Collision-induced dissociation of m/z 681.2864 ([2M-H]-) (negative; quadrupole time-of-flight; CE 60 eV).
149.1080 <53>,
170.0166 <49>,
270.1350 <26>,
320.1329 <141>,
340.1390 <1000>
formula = C15H18F3N5O
smiles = O=C(Nc1ccn(CC(F)(F)F)n1)c1cc(C2CCCCC2)n[nH]1
